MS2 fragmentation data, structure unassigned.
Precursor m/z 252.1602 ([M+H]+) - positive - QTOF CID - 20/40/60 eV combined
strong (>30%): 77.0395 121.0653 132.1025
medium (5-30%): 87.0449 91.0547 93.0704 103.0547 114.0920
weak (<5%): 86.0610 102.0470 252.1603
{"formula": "C14H21NO3", "smiles": "CCN(CCCC(=O)O)C(C)c1cccc(O)c1"}
